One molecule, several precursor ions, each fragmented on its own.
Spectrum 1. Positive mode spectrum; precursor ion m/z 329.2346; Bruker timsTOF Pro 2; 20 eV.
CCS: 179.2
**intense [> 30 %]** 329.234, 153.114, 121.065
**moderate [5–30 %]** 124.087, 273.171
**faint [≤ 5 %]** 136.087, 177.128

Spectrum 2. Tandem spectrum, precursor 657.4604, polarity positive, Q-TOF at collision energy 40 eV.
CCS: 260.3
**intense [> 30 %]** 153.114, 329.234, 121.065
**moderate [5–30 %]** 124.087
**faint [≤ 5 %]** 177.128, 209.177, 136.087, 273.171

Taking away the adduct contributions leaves 328.2273 from 329.2346 as [M+H]+, 328.2266 from 657.4604 as [2M+H]+.
1. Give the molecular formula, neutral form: C19H28N4O
2. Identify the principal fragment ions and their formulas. from the [M+H]+ precursor, 273.171 C15H21N4O+, 153.114 C7H13N4+, 136.087 C7H10N3+, 124.087 C6H10N3+, 121.065 C8H9O+
3. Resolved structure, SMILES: CC(NCc1nnc2n1CCCC2)c1ccc(OC(C)(C)C)cc1
